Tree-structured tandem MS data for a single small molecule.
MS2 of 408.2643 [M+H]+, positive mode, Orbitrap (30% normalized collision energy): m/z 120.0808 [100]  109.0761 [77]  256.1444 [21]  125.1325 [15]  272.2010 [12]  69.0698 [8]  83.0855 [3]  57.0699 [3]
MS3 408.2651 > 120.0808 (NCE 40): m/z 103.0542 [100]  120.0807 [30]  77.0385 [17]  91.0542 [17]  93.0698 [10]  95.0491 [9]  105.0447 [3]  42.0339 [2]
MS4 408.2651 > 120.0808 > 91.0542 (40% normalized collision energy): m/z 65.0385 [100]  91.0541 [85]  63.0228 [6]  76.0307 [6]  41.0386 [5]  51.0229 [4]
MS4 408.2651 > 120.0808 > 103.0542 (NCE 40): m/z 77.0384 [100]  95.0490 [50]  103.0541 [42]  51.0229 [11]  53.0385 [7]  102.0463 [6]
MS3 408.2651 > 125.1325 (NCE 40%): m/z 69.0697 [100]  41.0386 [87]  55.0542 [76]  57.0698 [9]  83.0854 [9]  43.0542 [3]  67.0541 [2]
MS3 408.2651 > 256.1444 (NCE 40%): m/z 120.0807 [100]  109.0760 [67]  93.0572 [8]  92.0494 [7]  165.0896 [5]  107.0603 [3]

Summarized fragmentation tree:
C25H34N3O2+ -(C17H24N2O2)-> C8H10N+ -(CH3N)-> C7H7+
C25H34N3O2+ -(C17H24N2O2)-> C8H10N+ -(H3N)-> C8H7+
C25H34N3O2+ -(C16H17N3O2)-> C9H17+
C25H34N3O2+ -(C10H16O)-> C15H18N3O+
Question: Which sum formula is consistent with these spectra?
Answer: C25H33N3O2
Question: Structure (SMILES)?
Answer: CC(C)C1CCC(C(=O)NC(Cc2ccccc2)C(=O)NCc2cccnc2)CC1
